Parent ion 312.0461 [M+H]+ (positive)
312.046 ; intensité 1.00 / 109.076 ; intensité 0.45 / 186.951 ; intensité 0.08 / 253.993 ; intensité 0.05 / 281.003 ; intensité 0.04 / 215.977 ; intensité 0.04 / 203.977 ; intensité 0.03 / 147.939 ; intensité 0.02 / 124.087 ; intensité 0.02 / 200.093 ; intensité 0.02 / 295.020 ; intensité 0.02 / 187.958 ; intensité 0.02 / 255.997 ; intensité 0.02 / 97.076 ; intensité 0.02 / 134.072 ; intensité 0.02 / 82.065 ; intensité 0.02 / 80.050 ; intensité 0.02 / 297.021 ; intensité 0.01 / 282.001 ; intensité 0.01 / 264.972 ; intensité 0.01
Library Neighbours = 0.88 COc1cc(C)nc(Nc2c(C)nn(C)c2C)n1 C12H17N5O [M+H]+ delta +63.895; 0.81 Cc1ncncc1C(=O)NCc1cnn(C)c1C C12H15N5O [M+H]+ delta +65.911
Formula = C11H14BrN5O
Smiles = COc1nc(Nc2c(C)nn(C)c2C)ncc1Br
Instrument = Bruker timsTOF Pro 2
Collision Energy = stepped 20/40/60 eV
Ccs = 165.5
